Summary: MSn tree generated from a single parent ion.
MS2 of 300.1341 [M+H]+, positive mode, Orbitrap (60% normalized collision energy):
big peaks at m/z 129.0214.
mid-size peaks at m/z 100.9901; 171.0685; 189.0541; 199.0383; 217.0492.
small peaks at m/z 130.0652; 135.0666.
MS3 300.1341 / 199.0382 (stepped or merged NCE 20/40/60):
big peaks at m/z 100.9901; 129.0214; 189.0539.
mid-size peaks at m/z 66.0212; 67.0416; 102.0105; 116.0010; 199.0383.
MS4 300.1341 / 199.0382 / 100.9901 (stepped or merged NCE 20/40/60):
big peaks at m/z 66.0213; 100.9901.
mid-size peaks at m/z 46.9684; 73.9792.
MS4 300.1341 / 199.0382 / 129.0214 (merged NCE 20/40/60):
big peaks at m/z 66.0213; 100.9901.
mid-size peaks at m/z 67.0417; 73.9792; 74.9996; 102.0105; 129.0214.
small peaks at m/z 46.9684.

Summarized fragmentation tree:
C11H19ClN7O+, minus C4H11N3 gives C7H8ClN4O+
Which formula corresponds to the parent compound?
C11H18ClN7O
What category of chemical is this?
Pyrazines
Canonical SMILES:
CCN(c1nc(N)c(C(=O)N=C(N)N)nc1Cl)C(C)C
Best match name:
EIPA
